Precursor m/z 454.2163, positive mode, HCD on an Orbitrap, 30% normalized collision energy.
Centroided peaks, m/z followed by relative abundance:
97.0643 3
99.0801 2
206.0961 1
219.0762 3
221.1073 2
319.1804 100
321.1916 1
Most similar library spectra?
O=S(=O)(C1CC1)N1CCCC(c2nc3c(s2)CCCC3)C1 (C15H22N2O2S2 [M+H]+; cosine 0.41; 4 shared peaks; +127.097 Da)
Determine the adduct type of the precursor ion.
[M+H]+
Exact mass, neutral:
453.2086
Formulas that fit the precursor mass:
C25H31N3O3S (+0.9 ppm), C24H33ClFNO4 (+1.8 ppm), C22H29F2N3O5 (+3.3 ppm), C17H36ClN7OS2 (-4.6 ppm); 79 CHNOPSFCl formulas within 5 ppm
Proposed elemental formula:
C25H31N3O3S
Major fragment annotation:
319.1804 C21H23N2O+; 97.0643 C6H9O+
Any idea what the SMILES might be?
O=S1(=O)CCN(Cc2cc(NCC3CCOCC3)c3[nH]c(-c4ccccc4)cc3c2)CC1
